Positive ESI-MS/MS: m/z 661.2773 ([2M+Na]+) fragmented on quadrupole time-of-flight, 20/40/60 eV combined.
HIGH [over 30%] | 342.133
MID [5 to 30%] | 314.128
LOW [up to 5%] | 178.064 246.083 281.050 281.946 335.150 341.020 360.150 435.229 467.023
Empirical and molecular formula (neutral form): C18H17N5O. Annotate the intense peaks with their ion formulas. 342.133 C18H17N5NaO+. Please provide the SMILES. Cc1ccc2c(c1)CCCN2C(=O)c1ccc(-n2cnnn2)cc1.
